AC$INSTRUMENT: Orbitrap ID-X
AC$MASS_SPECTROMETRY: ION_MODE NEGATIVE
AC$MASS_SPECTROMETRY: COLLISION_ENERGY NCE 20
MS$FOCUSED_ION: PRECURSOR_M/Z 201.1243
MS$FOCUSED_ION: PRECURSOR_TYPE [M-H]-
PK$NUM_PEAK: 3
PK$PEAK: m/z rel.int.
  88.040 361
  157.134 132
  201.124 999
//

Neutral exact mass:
202.1317
Formulas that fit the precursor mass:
C9H18N2O3 (-0.8 ppm)
Which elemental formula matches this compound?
C9H18N2O3
Main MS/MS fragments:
88.040 C3H6NO2-
Molecule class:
Carboxylic acids and derivatives
Report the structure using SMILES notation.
CC(C)CC(N)C(=O)NC(C)C(=O)O
Best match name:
L-Leucyl-L-alanine
